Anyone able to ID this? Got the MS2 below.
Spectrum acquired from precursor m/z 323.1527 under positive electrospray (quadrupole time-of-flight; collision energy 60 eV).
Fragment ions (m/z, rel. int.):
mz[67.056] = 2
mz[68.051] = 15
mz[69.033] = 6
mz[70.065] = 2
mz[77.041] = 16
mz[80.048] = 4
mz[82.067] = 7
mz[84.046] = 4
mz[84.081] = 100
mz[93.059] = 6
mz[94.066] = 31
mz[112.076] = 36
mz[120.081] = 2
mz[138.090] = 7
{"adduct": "[M+H]+", "neutral_mass": "322.1448", "precursor_ion": "C17H24ClN2O2+", "fragments": "112.076 C6H10NO+; 94.066 C6H8N+; 84.081 C5H10N+; 77.041 C6H5+; 68.051 C4H6N+", "diagnostic_ions": "84.081 = tetrahydropyridinium (piperidine type), 77.041 = phenyl", "formula": "C17H23ClN2O2", "rdbe": "7", "groups": "amide; secondary amine; benzene ring; piperidine; aryl chloride", "smiles": "C1(C(=O)N2CCC(Oc3ccccc3Cl)CC2)CCNCC1"}
